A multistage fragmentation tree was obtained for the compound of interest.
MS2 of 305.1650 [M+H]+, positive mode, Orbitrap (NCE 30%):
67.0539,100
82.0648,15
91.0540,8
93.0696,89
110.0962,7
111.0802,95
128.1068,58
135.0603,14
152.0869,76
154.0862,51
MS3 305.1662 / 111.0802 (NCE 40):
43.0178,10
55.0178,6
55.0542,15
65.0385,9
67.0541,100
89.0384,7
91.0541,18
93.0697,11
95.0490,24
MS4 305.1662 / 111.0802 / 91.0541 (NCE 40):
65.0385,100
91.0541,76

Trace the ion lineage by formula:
C17H22FN2O2+, minus C10H11FN2O gives C7H11O+, minus H4O gives C7H7+
Question: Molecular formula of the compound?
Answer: C17H21FN2O2
Question: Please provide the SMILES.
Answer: O=C(NC1CC1c1cccc(F)c1)N1C2CCC1C(CO)C2
